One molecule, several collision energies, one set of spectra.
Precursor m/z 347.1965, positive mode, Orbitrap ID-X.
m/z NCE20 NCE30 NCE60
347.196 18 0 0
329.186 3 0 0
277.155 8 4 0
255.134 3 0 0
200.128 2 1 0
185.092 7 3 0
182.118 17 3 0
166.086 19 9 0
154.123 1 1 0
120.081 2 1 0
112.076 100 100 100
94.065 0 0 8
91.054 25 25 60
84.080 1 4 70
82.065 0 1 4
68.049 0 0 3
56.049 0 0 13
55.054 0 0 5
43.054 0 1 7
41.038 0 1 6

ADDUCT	[M+H]+
FORMULA	C19H26N2O4
SMILES	CC(C)C(=O)N1CCC(C(=O)N(CC(=O)O)Cc2ccccc2)CC1
